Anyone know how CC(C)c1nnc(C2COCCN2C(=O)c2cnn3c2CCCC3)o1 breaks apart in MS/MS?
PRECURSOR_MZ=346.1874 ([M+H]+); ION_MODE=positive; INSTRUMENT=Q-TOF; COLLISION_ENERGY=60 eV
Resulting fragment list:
80.049 2; 94.066 7; 107.060 3 [C6H7N2+]; 108.032 2; 121.041 17 [C6H5N2O+]; 121.077 6 [C7H9N2+]; 149.072 100 [C8H9N2O+]
CCS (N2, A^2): 185.4
